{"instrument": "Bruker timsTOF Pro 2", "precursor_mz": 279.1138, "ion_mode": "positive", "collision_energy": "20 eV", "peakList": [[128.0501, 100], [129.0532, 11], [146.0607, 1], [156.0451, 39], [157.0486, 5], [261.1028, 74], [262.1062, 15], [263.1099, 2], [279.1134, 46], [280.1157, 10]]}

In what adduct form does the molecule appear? [M+H]+. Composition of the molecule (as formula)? C17H14N2O2. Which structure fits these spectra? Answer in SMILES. COc1ccccc1NC(=O)c1nccc2ccccc12.
